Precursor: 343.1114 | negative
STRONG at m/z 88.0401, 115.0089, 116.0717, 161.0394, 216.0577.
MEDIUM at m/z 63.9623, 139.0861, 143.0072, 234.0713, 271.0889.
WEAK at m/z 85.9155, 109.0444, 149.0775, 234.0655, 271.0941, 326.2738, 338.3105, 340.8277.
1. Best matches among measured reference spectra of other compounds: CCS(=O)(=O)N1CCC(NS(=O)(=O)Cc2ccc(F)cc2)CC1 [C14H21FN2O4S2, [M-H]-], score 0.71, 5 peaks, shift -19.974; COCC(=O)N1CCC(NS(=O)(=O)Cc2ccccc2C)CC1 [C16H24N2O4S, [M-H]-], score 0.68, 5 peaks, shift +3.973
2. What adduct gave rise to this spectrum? [M-H]-
3. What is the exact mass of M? 344.1206
4. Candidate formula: C15H21FN2O4S
5. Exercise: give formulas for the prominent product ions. 216.0577 C8H12N2O3S-; 116.0717 C5H10NO2-; 88.0401 C3H6NO2-
6. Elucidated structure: COCC(=O)N1CCC(NS(=O)(=O)Cc2cccc(F)c2)CC1
7. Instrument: Bruker timsTOF Pro 2
8. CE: 40 eV
9. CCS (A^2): 187.3
